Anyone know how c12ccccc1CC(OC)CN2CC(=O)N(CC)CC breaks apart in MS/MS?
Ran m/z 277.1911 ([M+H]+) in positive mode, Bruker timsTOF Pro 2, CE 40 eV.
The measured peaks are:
**>30%** 144.0814 [C10H10N+],176.1077 [C11H14NO+]
**5-30%** 117.0705 [C9H9+],118.0662 [C8H8N+],130.0659 [C9H8N+],131.0729 [C9H9N+],146.0972 [C10H12N+]
**<5%** 91.0547 [C7H7+],115.0550 [C9H7+],116.0624 [C9H8+],132.0804 [C9H10N+],143.0733 [C10H9N+],161.0840 [C10H11NO+]
Ion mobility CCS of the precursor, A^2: 164.4
